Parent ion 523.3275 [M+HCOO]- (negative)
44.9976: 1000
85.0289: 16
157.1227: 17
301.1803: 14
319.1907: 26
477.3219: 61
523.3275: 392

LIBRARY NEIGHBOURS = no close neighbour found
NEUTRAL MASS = 478.3294
CANDIDATE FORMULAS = C28H46O6 (-0.3 ppm), C19H40F2N10O2 (-2.3 ppm), C21H43F5N4O2 (-2.8 ppm), C16H41F3N10O3 (-4.6 ppm); 28 CHNOPSFCl formulas within 5 ppm
FORMULA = C28H46O6
CLASS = Lipids and lipid-like molecules > Steroids and steroid derivatives > Bile acids, alcohols and derivatives
SMILES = C1(=O)C=C2C(CCC3(C)C(C(C)(O)C(O)CC(C)C(C)C)CCC23O)C2(C)CC(O)C(O)CC12
MAIN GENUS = Polyporus
INSTRUMENT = Orbitrap ID-X, MSn scans merged into one pseudo-MS2
COLLISION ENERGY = stepped or merged NCE 20/30/40/60
